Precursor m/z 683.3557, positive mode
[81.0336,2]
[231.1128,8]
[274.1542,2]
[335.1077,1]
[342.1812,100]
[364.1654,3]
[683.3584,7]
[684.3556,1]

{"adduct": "[2M+H]+", "neutral_mass": "341.1739", "formula": "C19H23N3O3", "fragments": "342.1812 C19H24N3O3+, 231.1128 C13H15N2O2+", "smiles": "O=C(NCc1cccc(C(=O)NCc2ccco2)c1)NCC1CCC1", "instrument": "Bruker timsTOF Pro 2", "collision_energy": "20 eV", "ccs": "255.9"}
